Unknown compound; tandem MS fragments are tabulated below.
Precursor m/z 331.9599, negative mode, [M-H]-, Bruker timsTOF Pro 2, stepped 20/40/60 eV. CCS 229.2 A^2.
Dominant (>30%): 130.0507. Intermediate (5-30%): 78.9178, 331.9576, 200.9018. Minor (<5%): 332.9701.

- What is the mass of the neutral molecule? 332.9670
- Deduce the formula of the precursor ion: C11H11BrNO4S-
- Formula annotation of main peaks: 200.9018 C6H2BrOS-, 130.0507 C5H8NO3-, 78.9178 Br-
- The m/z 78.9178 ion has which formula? Br-
- To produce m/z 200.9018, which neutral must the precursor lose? C5H9NO3
- Key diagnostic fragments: 78.9178 = bromide
- Deduce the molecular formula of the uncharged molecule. C11H12BrNO4S
- Anyone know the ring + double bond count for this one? 6
- What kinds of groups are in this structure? carboxylic acid, amide, morpholine, thiophene, aryl bromide
- Structure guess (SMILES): O=C(O)C1CN(C(=O)Cc2ccc(Br)s2)CCO1
- Proposed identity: 4-[2-(5-bromothiophen-2-yl)acetyl]morpholine-2-carboxylic acid
